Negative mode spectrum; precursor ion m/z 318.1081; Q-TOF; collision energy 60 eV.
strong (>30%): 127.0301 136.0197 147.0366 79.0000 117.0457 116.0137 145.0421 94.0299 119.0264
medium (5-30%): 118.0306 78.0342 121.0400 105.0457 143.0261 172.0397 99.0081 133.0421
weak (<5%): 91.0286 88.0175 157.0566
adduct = [M-H]-
formula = C13H16F3N3O3
smiles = O=C(NCc1cccnc1OCC(F)(F)F)C1CC(O)CN1
